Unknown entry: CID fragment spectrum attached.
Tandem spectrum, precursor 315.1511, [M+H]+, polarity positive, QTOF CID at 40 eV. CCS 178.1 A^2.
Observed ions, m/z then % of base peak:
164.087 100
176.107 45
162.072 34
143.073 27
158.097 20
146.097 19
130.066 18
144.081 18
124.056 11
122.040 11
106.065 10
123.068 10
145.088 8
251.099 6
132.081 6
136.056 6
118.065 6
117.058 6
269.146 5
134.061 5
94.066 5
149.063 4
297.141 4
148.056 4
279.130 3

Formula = C18H19FN2O2
Name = 1-(3-fluorophenyl)-3-{[3-(hydroxymethyl)phenyl]amino}piperidin-2-one
Smiles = O=C1C(Nc2cccc(CO)c2)CCCN1c1cccc(F)c1
